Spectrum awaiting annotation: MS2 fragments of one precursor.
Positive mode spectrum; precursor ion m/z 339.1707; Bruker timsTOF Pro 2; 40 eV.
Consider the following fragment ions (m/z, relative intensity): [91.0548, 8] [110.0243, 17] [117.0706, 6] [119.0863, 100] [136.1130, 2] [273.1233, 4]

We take [M+H]+, so the intact neutral weighs 339.1707 - 1.0073 = 338.1634 Da.
Entry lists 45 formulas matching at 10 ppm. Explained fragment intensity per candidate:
C20H22N2O3 +1.1 ppm, 97%
C14H23N6O2P +4.2 ppm, 100%
C13H19FN8O2 +5.7 ppm, 100%
Result: C20H22N2O3 (+1.1 ppm, RDBE 11). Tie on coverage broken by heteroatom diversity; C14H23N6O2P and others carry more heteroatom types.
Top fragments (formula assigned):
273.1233 C15H17N2O3+, loss of C5H6
119.0863 C9H11+, loss of C11H12N2O3
117.0706 C9H9+, loss of C11H14N2O3
110.0243 C5H4NO2+, loss of C15H19NO
91.0548 C7H7+, loss of C13H16N2O3; benzyl/tropylium
Correct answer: C1C2C=CC1C1C(=O)N(CC(=O)NCCc3ccc(C)cc3)C(=O)C21 with formula C20H22N2O3
